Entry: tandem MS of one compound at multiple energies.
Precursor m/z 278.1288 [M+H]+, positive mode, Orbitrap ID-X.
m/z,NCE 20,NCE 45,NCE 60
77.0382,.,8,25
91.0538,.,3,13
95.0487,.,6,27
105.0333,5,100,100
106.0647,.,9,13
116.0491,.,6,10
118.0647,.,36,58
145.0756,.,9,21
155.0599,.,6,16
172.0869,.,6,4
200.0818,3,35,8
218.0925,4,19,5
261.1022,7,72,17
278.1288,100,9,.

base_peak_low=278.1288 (C17H16N3O+); base_peak_high=105.0333 (C7H5O+)
Fragments	261.1022 C17H13N2O+, 200.0818 C11H10N3O+, 155.0599 C10H7N2+, 145.0756 C9H9N2+, 105.0333 C7H5O+, 91.0538 C7H7+, 77.0382 C6H5+
Formula	C17H15N3O
Smiles	Cc1ccc(-n2cnc(N)c2C(=O)c2ccccc2)cc1
